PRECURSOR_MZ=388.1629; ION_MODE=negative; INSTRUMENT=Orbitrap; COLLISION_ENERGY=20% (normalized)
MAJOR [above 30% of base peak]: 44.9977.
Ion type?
[M+HCOO]-
Possible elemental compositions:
C17H21N5O3 (+0.8 ppm), C14H25ClF3N3O (+2.5 ppm), C16H26ClN3O3 (-4.6 ppm); 21 CHNOPSFCl formulas within 5 ppm
Which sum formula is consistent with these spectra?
C17H21N5O3
Enter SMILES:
Cc1noc(C2CCN(C(=O)c3ccc(CNC(N)=O)cc3)CC2)n1
What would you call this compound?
({4-[4-(3-methyl-1,2,4-oxadiazol-5-yl)piperidine-1-carbonyl]phenyl}methyl)urea
